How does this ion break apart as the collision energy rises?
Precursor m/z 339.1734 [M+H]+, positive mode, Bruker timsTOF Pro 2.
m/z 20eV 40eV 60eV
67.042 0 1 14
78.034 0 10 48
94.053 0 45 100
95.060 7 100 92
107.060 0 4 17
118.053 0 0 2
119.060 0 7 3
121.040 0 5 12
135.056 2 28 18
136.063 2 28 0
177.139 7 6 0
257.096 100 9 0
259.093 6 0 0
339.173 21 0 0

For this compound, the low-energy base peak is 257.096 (C11H17N2O3S+) and the high-energy base peak is 94.053 (C5H6N2+).
{"fragments": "257.096 C11H17N2O3S+, 136.063 C7H8N2O+, 135.056 C7H7N2O+, 121.040 C6H5N2O+, 107.060 C6H7N2+, 95.060 C5H7N2+, 94.053 C5H6N2+, 78.034 C5H4N+", "formula": "C17H26N2O3S", "smiles": "CC(C)CS(=O)(=O)CC(=O)n1ccccc1=NC1CCCCC1"}
